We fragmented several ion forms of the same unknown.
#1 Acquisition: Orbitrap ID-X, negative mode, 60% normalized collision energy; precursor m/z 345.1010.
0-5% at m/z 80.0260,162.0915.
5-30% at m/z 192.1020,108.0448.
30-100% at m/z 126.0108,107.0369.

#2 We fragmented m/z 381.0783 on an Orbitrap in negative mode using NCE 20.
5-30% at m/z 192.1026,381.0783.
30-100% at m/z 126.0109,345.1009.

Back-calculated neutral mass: 346.1083 from 345.1010 as [M-H]-; 346.1089 from 381.0783 as [M+Cl]-.
What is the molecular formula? C18H19ClN2O3. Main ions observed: from the [M-H]- precursor, 108.0448 C6H6NO-. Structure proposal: O=C(Nc1ccc(Cl)cc1)Nc1cccc(OCC2CCCO2)c1. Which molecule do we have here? N-(4-chlorophenyl)-N'-[3-(tetrahydro-2-furanylmethoxy)phenyl]urea.
